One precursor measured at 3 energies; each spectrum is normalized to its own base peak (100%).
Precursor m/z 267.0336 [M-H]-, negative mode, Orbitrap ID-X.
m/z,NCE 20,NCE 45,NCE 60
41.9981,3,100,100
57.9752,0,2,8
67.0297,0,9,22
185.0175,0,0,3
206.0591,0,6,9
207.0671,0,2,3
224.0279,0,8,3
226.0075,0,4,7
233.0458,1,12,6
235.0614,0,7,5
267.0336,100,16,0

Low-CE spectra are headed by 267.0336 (C13H7N4OS-); high-CE spectra are headed by 41.9981 (CNO-).
Q: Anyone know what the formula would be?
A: C13H8N4OS
Q: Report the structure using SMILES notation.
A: O=C1Nc2ccc3ncsc3c2C1=Cc1cnc[nH]1
